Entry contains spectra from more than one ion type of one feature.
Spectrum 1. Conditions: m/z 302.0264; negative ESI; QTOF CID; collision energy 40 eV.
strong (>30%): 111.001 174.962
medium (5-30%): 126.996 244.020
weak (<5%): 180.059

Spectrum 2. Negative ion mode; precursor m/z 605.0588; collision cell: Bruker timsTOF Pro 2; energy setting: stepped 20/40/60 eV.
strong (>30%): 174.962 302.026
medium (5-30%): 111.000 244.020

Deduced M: 303.0337 from 302.0264 as [M-H]-; 303.0330 from 605.0588 as [2M-H]-.
{"formula": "C12H14ClNO4S", "fragments": "from the [M-H]- precursor, 244.020 C10H11ClNO2S-; 174.962 C6H4ClO2S-; 111.001 C6H4Cl-", "smiles": "O=C(O)CN(CC1CC1)S(=O)(=O)c1cccc(Cl)c1"}
